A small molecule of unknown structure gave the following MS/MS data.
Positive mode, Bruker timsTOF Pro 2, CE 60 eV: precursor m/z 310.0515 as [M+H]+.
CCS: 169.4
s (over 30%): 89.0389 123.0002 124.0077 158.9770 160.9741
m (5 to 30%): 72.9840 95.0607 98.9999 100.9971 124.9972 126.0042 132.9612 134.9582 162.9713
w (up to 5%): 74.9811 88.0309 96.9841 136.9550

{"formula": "C14H13Cl2N3O", "smiles": "Clc1cc(CN(C)C(=O)c2cnc(C)cn2)ccc1Cl", "name": "N-[(3,4-dichlorophenyl)methyl]-N,5-dimethylpyrazine-2-carboxamide"}
